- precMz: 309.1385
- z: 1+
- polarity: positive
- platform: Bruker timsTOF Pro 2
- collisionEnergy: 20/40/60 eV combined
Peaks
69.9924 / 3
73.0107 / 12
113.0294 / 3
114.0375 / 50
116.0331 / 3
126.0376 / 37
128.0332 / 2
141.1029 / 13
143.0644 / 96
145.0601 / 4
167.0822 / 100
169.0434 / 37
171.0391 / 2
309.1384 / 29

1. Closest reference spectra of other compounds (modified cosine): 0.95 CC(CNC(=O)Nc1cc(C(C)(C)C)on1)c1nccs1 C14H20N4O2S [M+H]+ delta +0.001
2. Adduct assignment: [M+H]+
3. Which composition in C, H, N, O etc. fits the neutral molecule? C14H20N4O2S
4. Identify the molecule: 1-(5-tert-butyl-1,2-oxazol-3-yl)-3-[2-(5-methyl-1,3-thiazol-2-yl)ethyl]urea
5. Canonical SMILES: Cc1cnc(CCNC(=O)Nc2cc(C(C)(C)C)on2)s1
